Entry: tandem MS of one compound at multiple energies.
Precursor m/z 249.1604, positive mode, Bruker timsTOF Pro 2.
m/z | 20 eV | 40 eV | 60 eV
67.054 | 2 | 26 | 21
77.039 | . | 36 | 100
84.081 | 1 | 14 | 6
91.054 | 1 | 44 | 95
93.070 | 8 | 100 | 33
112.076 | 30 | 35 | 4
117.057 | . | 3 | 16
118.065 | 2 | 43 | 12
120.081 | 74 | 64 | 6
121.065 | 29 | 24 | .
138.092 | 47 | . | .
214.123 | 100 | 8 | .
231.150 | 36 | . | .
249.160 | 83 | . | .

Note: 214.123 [C14H16NO+] is the top peak at low CE, replaced by 77.039 [C6H5+] once the energy is high.
Precursor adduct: [M+H]+
Predicted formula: C14H20N2O2
Name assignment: 3-amino-N-{[2-(hydroxymethyl)phenyl]methyl}cyclopentane-1-carboxamide
Tentative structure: C(O)c1ccccc1CNC(=O)C1CCC(N)C1
